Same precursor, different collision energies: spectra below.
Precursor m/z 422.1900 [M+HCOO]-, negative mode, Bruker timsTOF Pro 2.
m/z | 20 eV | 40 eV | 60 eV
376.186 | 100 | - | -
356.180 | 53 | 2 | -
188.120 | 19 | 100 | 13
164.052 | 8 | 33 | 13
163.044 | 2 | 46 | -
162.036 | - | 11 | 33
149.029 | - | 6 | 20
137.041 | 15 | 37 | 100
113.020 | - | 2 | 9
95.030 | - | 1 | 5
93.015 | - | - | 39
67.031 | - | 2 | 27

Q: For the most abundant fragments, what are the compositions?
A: 376.186 C20H24F2N3O2-, 188.120 C11H14N3-, 164.052 C9H7FNO-, 163.044 C9H6FNO-, 162.036 C9H5FNO-, 93.015 C6H2F-
Q: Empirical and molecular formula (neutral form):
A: C20H25F2N3O2
Q: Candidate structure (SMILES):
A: CC(NC(=O)C1CCCOC1c1ccnn1C(C)C)c1ccc(F)cc1F
Q: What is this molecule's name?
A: (2R,3R)-N-[1-(2,4-difluorophenyl)ethyl]-2-[1-(propan-2-yl)-1H-pyrazol-5-yl]oxane-3-carboxamide
